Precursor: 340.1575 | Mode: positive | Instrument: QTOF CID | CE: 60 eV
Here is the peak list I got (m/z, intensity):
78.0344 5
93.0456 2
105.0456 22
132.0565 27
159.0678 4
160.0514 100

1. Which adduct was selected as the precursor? [M+H]+
2. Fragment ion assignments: 160.0514 C8H6N3O+
3. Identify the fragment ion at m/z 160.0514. C8H6N3O+
4. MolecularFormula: C18H18FN5O
5. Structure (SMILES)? c1(F)cccc(C2CNCCN2C(=O)c2cnn3ccc(C)nc23)c1
